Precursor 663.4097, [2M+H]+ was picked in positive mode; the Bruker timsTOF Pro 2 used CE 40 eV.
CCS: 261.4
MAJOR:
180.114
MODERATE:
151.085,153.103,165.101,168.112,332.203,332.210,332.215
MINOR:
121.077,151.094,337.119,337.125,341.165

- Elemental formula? C17H25N5O2
- Which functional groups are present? amide; pyrazole
- Translate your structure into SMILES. CCn1nc(C)c(C(=O)NCC2CCCOC2c2cn[nH]c2)c1C
- Name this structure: 1-ethyl-3,5-dimethyl-N-{[(2R,3S)-2-(1H-pyrazol-4-yl)oxan-3-yl]methyl}-1H-pyrazole-4-carboxamide
